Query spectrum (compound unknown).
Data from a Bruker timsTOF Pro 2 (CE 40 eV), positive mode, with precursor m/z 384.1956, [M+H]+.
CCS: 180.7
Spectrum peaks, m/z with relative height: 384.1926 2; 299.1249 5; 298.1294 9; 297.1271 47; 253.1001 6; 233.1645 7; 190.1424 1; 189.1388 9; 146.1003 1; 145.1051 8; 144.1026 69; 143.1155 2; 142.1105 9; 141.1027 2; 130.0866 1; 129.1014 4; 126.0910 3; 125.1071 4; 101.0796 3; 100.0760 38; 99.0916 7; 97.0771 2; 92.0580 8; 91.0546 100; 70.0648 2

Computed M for [M+H]+: 384.1956 - 1.0073 = 383.1883
64 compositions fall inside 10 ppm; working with C18H29N3O4S (+1.2 ppm; RDBE 6).
Key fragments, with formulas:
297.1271 C14H21N2O3S+, loss of morpholine (C4H9NO)
144.1026 C7H14NO2+, loss of C11H16N2O2S
142.1105 C7H14N2O+, loss of C11H16NO3S
100.0760 C5H10NO+, loss of C13H20N2O3S; methylene-morpholinium
91.0546 C7H7+, loss of C11H23N3O4S; benzyl/tropylium
The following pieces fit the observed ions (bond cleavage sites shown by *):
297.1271 *CC(O)CN1CCN(S(=O)(=O)Cc2ccccc2)CC1
144.1026 *CC(O)CN1CCOCC1
142.1105 *CC(O)CN1CCN(*)CC1
100.0760 *CN1CCOCC1
The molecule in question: 1-(morpholin-4-yl)-3-(4-phenylmethanesulfonylpiperazin-1-yl)propan-2-ol (C18H29N3O4S), SMILES O=S(=O)(Cc1ccccc1)N1CCN(CC(O)CN2CCOCC2)CC1.
